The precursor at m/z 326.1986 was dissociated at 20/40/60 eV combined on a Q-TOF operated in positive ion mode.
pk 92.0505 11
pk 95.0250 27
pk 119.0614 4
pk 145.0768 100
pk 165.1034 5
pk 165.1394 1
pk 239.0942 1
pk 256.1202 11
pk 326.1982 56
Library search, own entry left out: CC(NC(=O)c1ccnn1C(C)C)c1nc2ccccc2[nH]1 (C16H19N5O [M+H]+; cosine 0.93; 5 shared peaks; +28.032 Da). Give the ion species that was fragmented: [M+H]+. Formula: C18H23N5O. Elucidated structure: c12ccccc1nc(C(C)NC(=O)c1ccnn1C(CC)CC)[nH]2.
